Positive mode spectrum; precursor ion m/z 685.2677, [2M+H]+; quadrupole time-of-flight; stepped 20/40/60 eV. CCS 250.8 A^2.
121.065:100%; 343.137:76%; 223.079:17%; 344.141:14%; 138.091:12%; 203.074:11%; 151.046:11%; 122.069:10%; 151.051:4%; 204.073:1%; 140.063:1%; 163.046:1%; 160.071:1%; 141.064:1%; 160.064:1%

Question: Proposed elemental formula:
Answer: C15H17F3N4O2
Question: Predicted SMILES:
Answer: Cn1cc(CNC(=O)NC2CCCc3occc32)c(C(F)(F)F)n1
